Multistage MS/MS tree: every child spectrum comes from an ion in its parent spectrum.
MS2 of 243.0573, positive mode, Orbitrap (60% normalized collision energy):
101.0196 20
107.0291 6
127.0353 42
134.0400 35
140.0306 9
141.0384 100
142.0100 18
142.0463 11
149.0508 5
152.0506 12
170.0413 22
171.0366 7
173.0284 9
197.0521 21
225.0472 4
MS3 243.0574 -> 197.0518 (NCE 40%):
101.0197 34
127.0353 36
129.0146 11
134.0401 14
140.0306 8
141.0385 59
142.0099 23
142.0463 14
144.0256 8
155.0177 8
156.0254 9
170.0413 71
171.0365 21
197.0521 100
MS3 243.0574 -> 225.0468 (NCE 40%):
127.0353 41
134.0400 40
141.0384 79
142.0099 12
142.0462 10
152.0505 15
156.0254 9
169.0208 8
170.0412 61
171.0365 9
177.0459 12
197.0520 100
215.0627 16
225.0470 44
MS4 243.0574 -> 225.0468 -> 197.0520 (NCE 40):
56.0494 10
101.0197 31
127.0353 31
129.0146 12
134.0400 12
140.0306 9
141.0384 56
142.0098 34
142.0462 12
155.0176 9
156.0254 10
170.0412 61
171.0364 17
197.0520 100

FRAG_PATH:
C10H9F2N2O3+ -(CH2O2)-> C9H7F2N2O+
C10H9F2N2O3+ -(H2O)-> C10H7F2N2O2+ -(CO)-> C9H7F2N2O+
Adduct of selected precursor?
[M+H]+
Predicted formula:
C10H8F2N2O3
Enter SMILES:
O=C(O)c1cc(N2CCNC2=O)c(F)cc1F
